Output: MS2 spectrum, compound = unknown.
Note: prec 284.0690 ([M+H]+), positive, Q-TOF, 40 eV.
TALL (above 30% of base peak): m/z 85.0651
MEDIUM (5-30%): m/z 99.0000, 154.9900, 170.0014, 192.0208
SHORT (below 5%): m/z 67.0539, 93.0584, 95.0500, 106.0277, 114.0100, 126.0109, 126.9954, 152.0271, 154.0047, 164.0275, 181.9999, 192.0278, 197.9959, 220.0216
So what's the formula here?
C13H14ClNO4
Identify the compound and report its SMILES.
OC(=O)c1cc(Cl)cc(NC(=O)C2CCCCO2)c1
Identify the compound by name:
3-chloro-5-(oxane-2-amido)benzoic acid
